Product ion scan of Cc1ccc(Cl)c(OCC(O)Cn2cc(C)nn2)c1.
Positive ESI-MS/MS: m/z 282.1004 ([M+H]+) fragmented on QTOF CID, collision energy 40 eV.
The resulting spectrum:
84.0558; 999 / 91.0548; 274 / 96.0557; 350 / 115.0546; 359 / 117.0704; 375 / 131.0495; 346 / 140.0825; 776 / 146.0721; 500
CCS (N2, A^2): 160.6
